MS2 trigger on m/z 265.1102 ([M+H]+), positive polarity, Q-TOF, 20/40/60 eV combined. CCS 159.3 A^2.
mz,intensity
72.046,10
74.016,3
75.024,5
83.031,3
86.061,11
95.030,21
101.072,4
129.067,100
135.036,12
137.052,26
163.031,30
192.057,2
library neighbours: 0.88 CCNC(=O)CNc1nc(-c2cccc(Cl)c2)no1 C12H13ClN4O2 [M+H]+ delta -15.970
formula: C12H13FN4O2
smiles: CN(C)C(=O)CNc1nc(-c2ccc(F)cc2)no1
